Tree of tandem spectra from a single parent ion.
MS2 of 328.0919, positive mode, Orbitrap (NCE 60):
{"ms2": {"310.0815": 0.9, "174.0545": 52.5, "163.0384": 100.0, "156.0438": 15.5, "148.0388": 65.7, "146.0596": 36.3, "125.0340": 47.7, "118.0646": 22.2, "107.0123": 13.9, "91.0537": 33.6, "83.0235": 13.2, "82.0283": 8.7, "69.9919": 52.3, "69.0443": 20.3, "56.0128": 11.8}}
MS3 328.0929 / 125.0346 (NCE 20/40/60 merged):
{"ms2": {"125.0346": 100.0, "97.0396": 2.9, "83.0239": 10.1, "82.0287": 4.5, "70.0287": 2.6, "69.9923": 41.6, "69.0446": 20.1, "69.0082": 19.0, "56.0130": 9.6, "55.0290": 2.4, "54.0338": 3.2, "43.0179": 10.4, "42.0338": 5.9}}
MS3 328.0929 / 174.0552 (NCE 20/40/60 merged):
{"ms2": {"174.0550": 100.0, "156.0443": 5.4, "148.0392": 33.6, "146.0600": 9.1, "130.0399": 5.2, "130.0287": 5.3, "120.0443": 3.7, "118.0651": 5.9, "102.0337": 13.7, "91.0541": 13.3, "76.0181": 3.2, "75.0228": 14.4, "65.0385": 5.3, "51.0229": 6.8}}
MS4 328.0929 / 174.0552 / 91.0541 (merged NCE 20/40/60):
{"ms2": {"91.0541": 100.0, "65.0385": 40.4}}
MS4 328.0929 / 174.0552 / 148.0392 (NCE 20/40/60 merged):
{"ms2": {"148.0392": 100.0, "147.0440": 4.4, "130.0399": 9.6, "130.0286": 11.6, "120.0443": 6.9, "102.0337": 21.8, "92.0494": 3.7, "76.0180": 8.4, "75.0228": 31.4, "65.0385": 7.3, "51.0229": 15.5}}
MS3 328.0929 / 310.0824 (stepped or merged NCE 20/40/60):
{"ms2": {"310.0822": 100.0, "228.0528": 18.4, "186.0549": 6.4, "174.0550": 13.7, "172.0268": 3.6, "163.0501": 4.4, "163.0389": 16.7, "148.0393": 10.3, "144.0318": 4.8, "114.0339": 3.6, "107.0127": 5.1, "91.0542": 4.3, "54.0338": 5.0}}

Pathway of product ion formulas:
C16H14N3O5+, minus C11H9NO3 gives C5H5N2O2+
C16H14N3O5+, minus C6H6N2O3 gives C10H8NO2+, minus C3HNO2 gives C7H7+
C16H14N3O5+, minus C6H6N2O3 gives C10H8NO2+, minus C2H2 gives C8H6NO2+
C16H14N3O5+, minus H2O gives C16H12N3O4+
Adduct	[M+H]+
Formula	C16H13N3O5
Smiles	Cc1cc(NC(=O)c2cc(-c3ccc4c(c3)OCCO4)on2)no1
